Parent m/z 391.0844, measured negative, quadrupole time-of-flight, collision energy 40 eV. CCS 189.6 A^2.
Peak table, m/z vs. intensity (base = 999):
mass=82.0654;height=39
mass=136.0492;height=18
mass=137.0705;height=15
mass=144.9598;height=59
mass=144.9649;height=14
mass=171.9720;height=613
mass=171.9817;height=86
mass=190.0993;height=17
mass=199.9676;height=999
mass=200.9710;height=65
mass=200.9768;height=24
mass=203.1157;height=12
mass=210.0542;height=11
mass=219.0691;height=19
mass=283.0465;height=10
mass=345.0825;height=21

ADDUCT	[M+HCOO]-
FORMULA	C15H20Cl2N2O3
GROUPS	alcohol; urea; benzene ring; piperidine; aryl chloride
SMILES	c1cc(CNC(=O)N2CCCC(OCCO)C2)cc(Cl)c1Cl
NAME	N-[(3,4-dichlorophenyl)methyl]-3-(2-hydroxyethoxy)piperidine-1-carboxamide
